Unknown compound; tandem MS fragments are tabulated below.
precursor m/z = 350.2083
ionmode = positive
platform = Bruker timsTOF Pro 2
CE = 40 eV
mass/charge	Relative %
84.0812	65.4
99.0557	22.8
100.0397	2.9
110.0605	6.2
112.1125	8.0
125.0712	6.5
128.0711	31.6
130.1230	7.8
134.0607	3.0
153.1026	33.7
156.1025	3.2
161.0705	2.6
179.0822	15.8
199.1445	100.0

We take [M+H]+, so the intact neutral weighs 350.2083 - 1.0073 = 349.2010 Da.
Of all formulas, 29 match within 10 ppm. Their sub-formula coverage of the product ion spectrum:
C11H27N9O2S +0.5 ppm, 93%
C15H28FN3O5 -0.8 ppm, 93%
C18H27N3O4 +2.5 ppm, 99%
C12H28N7O3P +5.4 ppm, 94%
Formula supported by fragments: C18H27N3O4, +2.5 ppm, RDBE 7.
What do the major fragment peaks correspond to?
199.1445 C10H19N2O2+, loss of C8H9NO2
153.1026 C8H13N2O+, loss of C10H15NO3
128.0711 C6H10NO2+, loss of C12H18N2O2
99.0557 C4H7N2O+, loss of C14H21NO3
84.0812 C5H10N+, loss of C13H18N2O4; tetrahydropyridinium (piperidine type)
Structural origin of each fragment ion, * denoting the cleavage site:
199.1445 *CCNC(=O)N1CCC(OCC)CC1
153.1026 *CCNC(=O)N1CCC(*)CC1
128.0711 *OC1CCN(C(*)=O)CC1
84.0812 *C1CCN(*)CC1
The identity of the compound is CCOC1CCN(C(=O)NCCOc2cccc(NC(C)=O)c2)CC1, formula C18H27N3O4.
Exact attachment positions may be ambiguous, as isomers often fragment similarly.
